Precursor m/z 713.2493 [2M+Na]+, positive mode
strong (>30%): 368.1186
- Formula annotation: C18H17F2N3O2
- Assign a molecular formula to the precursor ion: C36H34F4N6NaO4+
- Instrument: Bruker timsTOF Pro 2
- Energy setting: 20/40/60 eV combined
- CCS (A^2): 249.8
